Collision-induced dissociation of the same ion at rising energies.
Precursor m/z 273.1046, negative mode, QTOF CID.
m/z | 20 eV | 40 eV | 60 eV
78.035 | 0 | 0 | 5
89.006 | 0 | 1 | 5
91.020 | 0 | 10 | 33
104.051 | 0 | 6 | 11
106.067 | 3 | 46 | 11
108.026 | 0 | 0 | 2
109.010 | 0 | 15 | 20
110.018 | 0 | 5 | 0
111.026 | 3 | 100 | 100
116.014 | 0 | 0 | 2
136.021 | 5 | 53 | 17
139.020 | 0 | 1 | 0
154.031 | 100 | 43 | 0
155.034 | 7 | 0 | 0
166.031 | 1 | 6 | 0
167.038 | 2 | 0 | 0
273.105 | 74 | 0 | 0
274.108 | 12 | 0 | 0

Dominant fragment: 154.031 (C7H5FNO2-) at low energy, 111.026 (C6H4FO-) at high energy.
Ionized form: [M-H]-. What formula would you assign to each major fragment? 154.031 C7H5FNO2-, 136.021 C7H3FNO-, 111.026 C6H4FO-, 109.010 C6H2FO-, 106.067 C7H8N-, 104.051 C7H6N-. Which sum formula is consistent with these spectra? C15H15FN2O2. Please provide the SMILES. CC(CNC(=O)c1cc(F)ccc1O)c1ccncc1. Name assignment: 5-fluoro-2-hydroxy-N-[2-(pyridin-4-yl)propyl]benzamide.
